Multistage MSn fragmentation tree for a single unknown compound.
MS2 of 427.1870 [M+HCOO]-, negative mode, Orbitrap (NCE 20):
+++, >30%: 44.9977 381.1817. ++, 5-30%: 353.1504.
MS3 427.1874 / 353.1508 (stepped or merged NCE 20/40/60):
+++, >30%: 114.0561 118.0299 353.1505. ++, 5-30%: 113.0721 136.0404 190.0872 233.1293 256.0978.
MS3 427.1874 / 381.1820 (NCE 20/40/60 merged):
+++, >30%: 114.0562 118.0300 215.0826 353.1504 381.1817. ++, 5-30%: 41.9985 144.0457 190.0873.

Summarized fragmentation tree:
C23H27N2O6-, minus C3H6O2 gives C20H21N2O4-
C23H27N2O6-, minus CH2O2 gives C22H25N2O4-
1. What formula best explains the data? C22H26N2O4
2. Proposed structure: CCOc1ccccc1C(=O)N1CCCC1C(=O)NCCc1ccc(O)cc1
